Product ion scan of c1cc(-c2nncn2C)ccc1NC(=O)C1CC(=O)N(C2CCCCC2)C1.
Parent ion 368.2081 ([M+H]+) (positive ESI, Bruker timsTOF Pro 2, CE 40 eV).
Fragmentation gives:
FAINT: 176.0831; 112.1125 [C7H14N+]; 201.0773 [C10H9N4O+]. MODERATE: 269.1042 [C14H13N4O2+]; 175.0986 [C9H11N4+]; 368.2092 [C20H26N5O2+]. INTENSE: 229.1091 [C12H13N4O+]; 257.1037 [C13H13N4O2+]; 286.1305 [C14H16N5O2+].
Ion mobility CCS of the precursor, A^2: 202.4
